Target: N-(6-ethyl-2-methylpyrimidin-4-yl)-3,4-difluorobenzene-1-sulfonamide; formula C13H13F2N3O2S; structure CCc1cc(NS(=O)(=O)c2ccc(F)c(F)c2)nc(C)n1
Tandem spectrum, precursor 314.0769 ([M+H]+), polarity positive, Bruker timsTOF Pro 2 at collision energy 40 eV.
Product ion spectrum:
Large: m/z 95.0609 [C5H7N2+]; 96.0687; 113.0204 [C6H3F2+]; 137.0953
Medium: m/z 69.0575; 81.0448; 111.0921; 136.0876; 139.0877; 141.0263; 176.9826 [C6H3F2O2S+]; 314.0774 [C13H14F2N3O2S+]
